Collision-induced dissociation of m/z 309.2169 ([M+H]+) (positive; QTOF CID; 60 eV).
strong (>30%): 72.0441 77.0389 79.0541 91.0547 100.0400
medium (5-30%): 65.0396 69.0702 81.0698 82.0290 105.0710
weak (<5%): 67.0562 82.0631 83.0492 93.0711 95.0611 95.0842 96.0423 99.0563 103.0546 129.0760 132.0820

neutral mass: 308.2100
precursor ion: C17H29N2O3+
formula: C17H28N2O3
groups: amide
name: N-cyclopentyl-N'-(2-cyclopropyloxan-4-yl)butanediamide
smiles: O=C(CCC(=O)NC1CCOC(C2CC2)C1)NC1CCCC1
